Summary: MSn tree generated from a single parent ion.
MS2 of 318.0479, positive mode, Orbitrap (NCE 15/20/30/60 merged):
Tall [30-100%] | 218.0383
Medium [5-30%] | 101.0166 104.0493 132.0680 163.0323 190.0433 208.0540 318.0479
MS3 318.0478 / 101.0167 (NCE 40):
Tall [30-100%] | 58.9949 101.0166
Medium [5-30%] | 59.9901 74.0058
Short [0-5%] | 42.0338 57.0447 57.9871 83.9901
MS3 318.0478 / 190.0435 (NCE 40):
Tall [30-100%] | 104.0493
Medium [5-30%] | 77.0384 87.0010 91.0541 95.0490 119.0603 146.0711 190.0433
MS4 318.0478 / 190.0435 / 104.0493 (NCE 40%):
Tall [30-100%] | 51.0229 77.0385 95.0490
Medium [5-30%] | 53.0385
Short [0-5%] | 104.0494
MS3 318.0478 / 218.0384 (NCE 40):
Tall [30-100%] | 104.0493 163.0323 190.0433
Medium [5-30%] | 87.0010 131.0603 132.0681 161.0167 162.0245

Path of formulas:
C13H12N5OS2+, minus C10H7N3OS gives C3H5N2S+
C13H12N5OS2+, minus C4H4N2OS gives C9H8N3S+
C13H12N5OS2+, minus C3H4N2S gives C10H8N3OS+
ADDUCT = [M+H]+
FORMULA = C13H11N5OS2
SMILES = O=C(CSc1ncn(-c2ccccc2)n1)Nc1nccs1
NAME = 2-[(1-phenyl-1H-1,2,4-triazol-3-yl)sulfanyl]-N-(1,3-thiazol-2-yl)acetamide
